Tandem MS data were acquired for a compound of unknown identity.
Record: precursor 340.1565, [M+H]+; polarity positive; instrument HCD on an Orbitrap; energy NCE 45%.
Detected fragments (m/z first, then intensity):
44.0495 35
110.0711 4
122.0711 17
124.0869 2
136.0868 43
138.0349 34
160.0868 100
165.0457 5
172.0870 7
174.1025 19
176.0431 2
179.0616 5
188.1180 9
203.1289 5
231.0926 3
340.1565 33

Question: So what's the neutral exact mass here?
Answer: 339.1495
Question: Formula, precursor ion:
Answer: C18H19FN5O+
Question: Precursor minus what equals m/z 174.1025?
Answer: C8H7FN2O
Question: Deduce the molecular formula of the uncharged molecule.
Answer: C18H18FN5O
Question: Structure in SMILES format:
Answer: Cc1ccnc(N2CC3CN(c4nc5ccc(F)cc5o4)CC3C2)n1
